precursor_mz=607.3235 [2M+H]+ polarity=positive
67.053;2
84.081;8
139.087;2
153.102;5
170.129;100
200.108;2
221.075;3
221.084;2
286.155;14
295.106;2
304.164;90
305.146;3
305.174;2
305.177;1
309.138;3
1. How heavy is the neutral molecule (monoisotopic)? 303.1583
2. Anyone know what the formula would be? C16H21N3O3
3. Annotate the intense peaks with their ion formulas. 304.164 C16H22N3O3+, 286.155 C16H20N3O2+, 170.129 C8H16N3O+, 153.102 C8H13N2O+, 84.081 C5H10N+
4. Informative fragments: 84.081 = tetrahydropyridinium (piperidine type)
5. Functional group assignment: amide; phenol; urea; benzene ring; piperidine
6. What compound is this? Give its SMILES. C1CN(C(=O)Cc2ccccc2O)CCC1N1CCNC1=O
7. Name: 1-{1-[2-(2-hydroxyphenyl)acetyl]piperidin-4-yl}imidazolidin-2-one
8. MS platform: Bruker timsTOF Pro 2
9. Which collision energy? 20/40/60 eV combined
10. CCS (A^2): 235.9
